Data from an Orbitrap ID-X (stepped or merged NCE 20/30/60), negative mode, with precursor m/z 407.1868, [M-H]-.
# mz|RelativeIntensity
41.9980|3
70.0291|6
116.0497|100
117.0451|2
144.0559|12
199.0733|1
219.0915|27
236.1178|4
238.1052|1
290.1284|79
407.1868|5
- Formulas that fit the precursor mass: C20H31F3O3S (-1.3 ppm), C26H24N4O (-2.3 ppm), C20H28F4O4 (+4.2 ppm), C17H33Cl2F3N2O (+4.6 ppm), C18H25FN6O4 (+4.8 ppm); 53 CHNOPSFCl formulas within 5 ppm
- Based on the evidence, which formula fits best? C26H24N4O
- Determine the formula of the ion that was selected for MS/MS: C26H23N4O-
- MS2 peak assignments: 290.1284 C18H16N3O-, 219.0915 C15H11N2-, 116.0497 C8H6N-
- Inferred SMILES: O=C(CCn1ccc2ccccc21)NC(Cc1ccccc1)c1nc2ccccc2[nH]1
